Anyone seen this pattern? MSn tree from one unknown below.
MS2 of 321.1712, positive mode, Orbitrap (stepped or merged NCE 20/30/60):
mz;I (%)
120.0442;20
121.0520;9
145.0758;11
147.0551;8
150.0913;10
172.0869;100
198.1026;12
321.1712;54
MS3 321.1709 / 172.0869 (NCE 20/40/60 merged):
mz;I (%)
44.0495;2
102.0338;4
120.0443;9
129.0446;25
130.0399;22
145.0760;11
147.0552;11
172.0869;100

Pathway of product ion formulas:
C19H21N4O+, minus C9H11NO gives C10H10N3+
adduct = [M+H]+
formula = C19H20N4O
smiles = COc1ccccc1N1CCN(c2cnc3ccccc3n2)CC1
